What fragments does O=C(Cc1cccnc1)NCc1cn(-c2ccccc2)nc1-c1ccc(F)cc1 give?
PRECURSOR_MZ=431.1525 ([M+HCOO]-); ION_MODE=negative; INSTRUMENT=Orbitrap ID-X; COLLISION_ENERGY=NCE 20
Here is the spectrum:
# > 30 %
44.998,385.147 [C23H18FN4O-]
# 5–30 %
92.050 [C6H6N-],292.089 [C17H11FN3O-]
